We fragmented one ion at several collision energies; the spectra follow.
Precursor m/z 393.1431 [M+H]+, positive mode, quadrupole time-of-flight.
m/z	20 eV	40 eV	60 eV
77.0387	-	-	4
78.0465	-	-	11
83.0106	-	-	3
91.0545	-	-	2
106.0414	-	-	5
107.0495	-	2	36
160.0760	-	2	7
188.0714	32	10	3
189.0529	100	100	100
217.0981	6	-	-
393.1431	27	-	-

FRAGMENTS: 189.0529 C9H8F3O+; 107.0495 C7H7O+; 78.0465 C6H6+
FORMULA: C20H19F3N2O3
SMILES: O=C(NCc1ccc(OCC(F)(F)F)cc1)c1cccc(N2CCCC2=O)c1
